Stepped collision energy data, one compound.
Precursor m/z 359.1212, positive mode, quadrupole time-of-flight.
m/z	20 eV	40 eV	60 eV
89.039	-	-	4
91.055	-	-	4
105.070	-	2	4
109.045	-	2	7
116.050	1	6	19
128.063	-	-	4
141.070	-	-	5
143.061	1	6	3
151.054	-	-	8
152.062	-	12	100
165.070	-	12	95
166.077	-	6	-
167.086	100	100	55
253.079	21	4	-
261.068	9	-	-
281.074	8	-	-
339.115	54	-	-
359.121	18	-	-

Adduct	[M+H]+
Formula	C19H16F2N2O3
Smiles	Cc1onc(OC(F)F)c1NC(=O)C(c1ccccc1)c1ccccc1
Name	N-[3-(difluoromethoxy)-5-methyl-1,2-oxazol-4-yl]-2,2-diphenylacetamide
